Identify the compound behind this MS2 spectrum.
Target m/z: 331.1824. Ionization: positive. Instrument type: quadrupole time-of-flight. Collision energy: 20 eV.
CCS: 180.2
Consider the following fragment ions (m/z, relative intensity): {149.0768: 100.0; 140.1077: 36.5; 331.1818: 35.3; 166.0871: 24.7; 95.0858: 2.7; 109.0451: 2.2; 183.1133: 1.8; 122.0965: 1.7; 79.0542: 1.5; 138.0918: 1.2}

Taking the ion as [M+H]+, the neutral mass is 331.1824 - 1.0073 = 330.1751 Da.
For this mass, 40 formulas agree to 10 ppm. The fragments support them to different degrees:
C16H24F2N2O3 -1.1 ppm, 100%
C19H23FN2O2 +2.3 ppm, 100%
C12H20F2N8O +7.0 ppm, 100%
Both C19H23FN2O2 and C16H24F2N2O3 account for the product ions equally. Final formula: C19H23FN2O2 (+2.3 ppm, RDBE 9).
Peak-by-peak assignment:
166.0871 C9H12NO2+, loss of C10H12FN
149.0768 C10H10F+, loss of C9H14N2O2
140.1077 C8H14NO+, loss of C11H10FNO
Matched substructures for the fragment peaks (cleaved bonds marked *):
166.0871 *C(=O)N1CC2C3CCC(O3)C2C1
149.0768 *C(c1ccc(F)cc1)C1CC1
140.1077 *N1CC2C3CCC(O3)C2C1
Our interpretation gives N-[cyclopropyl(4-fluorophenyl)methyl]-10-oxa-4-azatricyclo[5.2.1.0,2,6]decane-4-carboxamide (C19H23FN2O2): C12CN(C(=O)NC(c3ccc(F)cc3)C3CC3)CC1C1CCC2O1
